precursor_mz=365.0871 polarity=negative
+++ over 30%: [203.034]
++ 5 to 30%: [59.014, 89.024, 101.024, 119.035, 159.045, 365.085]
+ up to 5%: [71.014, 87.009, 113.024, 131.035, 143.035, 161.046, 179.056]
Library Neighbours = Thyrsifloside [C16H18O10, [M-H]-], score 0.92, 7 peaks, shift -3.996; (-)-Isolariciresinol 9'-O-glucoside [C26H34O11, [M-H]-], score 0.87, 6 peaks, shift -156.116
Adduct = [M-H]-
Formula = C17H18O9
Fragments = 203.034 C11H7O4-; 159.045 C10H7O2-; 119.035 C4H7O4-; 113.024 C5H5O3-; 101.024 C4H5O3-; 89.024 C3H5O3-; 71.014 C3H3O2-; 59.014 C2H3O2-
Class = Organooxygen compounds / Carbohydrates and carbohydrate conjugates
Smiles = O=C(O)C=Cc1ccc2occc2c1OC1OC(CO)C(O)C(O)C1O
Instrument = Orbitrap ID-X
Collision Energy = 15% (normalized)
